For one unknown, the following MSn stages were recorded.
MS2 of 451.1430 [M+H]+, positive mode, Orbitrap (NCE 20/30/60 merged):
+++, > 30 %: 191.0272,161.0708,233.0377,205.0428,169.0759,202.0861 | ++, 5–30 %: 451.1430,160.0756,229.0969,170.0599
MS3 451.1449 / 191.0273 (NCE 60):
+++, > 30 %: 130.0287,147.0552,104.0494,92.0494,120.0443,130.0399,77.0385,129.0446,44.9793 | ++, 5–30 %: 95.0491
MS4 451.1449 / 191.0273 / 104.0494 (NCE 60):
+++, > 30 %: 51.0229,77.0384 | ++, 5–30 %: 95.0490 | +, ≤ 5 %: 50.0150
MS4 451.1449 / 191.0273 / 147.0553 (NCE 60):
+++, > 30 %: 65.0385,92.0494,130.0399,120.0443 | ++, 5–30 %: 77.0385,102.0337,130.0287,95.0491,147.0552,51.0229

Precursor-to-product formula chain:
C23H23N4O4S+, minus C14H16N2O3 gives C9H7N2OS+, minus CS gives C8H7N2O+
FORMULA: C23H22N4O4S
SMILES: COC(=O)C(Cc1c[nH]c2ccccc12)NC(=O)CSCc1nc(=O)c2ccccc2[nH]1
